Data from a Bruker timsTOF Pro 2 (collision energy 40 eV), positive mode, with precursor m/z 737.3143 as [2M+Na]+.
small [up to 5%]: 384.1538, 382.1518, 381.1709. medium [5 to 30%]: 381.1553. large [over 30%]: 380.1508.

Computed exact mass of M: 357.1610
Molecular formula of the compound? C17H27NO5S
